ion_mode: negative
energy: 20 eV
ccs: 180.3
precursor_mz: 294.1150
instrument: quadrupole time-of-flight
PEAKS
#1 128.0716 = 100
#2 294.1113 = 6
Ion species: [M-H]-. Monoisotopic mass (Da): 295.1220. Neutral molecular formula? C15H18FNO4. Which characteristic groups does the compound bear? carboxylic acid, amide, methoxy, benzene ring, piperidine, aryl fluoride. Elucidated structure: COc1ccc(CC(=O)N2CCCCC2C(=O)O)cc1F.
